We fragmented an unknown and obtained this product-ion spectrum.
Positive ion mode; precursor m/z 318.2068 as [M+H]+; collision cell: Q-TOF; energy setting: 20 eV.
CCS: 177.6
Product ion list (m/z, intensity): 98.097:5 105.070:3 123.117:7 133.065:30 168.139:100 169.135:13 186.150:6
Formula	C19H27NO3
Smiles	CC1Oc2ccccc2C1NC(=O)C(C)(C)C1CCC(O)CC1
